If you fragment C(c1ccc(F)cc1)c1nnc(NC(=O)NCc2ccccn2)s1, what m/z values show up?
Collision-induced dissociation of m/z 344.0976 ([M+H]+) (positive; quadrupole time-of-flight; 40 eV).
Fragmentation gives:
75.0015;0.04 / 92.0496;1.00 [C6H6N+] / 109.0450;0.20 [C7H6F+] / 109.0762;0.43 [C6H9N2+] / 114.0125;0.03 [C3H4N3S+] / 135.0560;0.60 [C7H7N2O+] / 139.9923;0.04 [C4H2N3OS+] / 193.0238;0.04 [C9H6FN2S+] / 208.0340;0.02 [C9H7FN3S+] / 210.0501;0.23 [C9H9FN3S+] / 236.0296;0.34 [C10H7FN3OS+]
CCS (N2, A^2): 182.2
